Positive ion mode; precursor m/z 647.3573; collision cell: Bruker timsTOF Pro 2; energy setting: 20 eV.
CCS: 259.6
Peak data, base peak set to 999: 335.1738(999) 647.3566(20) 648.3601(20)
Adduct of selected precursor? [2M+Na]+. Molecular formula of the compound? C19H24N2O2. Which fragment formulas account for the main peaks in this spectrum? 335.1738 C19H24N2NaO2+. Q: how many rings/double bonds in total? 9.
